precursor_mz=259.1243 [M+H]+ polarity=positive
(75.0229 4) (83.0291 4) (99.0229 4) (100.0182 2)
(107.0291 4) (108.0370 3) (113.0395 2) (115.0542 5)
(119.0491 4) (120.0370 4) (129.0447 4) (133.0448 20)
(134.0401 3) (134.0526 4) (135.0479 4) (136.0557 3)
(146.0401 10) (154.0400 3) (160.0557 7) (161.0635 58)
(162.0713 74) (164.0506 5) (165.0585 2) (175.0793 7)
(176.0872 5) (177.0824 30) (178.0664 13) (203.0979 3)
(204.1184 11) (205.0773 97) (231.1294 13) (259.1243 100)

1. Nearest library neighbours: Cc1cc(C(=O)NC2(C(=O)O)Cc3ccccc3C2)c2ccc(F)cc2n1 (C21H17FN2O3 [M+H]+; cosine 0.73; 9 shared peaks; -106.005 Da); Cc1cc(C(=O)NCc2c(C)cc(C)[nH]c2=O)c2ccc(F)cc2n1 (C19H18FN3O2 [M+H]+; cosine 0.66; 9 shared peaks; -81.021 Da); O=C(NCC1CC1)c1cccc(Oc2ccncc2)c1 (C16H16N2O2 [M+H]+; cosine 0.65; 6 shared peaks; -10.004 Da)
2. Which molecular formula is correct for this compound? C15H15FN2O
3. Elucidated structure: Cc1cc(C(=O)NCC2CC2)c2ccc(F)cc2n1
4. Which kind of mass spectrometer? Orbitrap ID-X, MSn scans merged into one pseudo-MS2
5. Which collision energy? NCE 20/40/45/60 merged
